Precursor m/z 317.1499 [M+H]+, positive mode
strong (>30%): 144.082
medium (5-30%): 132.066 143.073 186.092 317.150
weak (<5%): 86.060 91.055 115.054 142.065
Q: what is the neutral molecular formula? C17H20N2O4
Annotated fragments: 186.092 C12H12NO+, 144.082 C10H10N+, 132.066 C5H10NO3+
Sum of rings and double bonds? 9
What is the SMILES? Cc1cccc2c(CCC(=O)N3CCOC(C(=O)O)C3)c[nH]c12
Instrument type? Bruker timsTOF Pro 2
CE: stepped 20/40/60 eV
Collision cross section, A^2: 165.4
